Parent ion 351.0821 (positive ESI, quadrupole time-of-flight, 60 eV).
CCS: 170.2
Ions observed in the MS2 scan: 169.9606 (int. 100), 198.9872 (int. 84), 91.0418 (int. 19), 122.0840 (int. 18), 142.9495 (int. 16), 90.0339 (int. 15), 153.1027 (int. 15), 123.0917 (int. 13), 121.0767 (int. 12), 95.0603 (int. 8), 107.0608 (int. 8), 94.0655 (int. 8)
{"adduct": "[M+H]+", "neutral_mass": "350.0742", "precursor_ion": "C15H20BrN4O+", "fragments": "198.9872 C7H8BrN2+; 169.9606 C6H5BrN+; 91.0418 C6H5N+", "formula": "C15H19BrN4O", "rdbe": "8", "groups": "aniline nitrogen; pyridine; pyrazole; aryl bromide", "smiles": "c1(C2OCCC2CNc2cc(C)c(Br)cn2)ccnn1C"}
